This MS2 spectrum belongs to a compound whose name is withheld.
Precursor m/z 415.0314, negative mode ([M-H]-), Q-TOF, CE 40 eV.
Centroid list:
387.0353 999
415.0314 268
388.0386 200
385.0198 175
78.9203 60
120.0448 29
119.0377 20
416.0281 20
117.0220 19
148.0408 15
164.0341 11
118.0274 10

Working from [M-H]-: M = 415.0314 + 1.0073 = 416.0387 Da.
The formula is C19H17BrN2O4 (+3.6 ppm, RDBE 12).
Fragment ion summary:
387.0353 C18H16BrN2O3-, loss of carbon monoxide (CO)
385.0198 C18H14BrN2O3-, loss of formaldehyde (CH2O)
78.9203 Br-, loss of C19H16N2O4; bromide
The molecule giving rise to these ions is O=C1COc2ccc(C(=O)N3CCOC(c4ccc(Br)cc4)C3)cc2N1 (C19H17BrN2O4).
